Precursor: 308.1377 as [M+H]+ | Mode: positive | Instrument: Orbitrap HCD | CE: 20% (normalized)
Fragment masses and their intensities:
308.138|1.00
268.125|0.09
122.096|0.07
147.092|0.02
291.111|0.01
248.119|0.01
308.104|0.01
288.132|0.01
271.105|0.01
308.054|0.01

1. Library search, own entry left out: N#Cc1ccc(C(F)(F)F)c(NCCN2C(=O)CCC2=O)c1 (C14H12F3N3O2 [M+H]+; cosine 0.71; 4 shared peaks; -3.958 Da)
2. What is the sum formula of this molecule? C16H16F3N3
3. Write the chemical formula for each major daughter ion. 268.125 C16H15FN3+; 122.096 C8H12N+
4. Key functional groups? aniline nitrogen, guanidine, benzene ring, trifluoromethyl
5. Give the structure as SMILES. Cc1cc(C)cc(NC(N)=Nc2ccccc2C(F)(F)F)c1
6. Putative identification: 1A-116
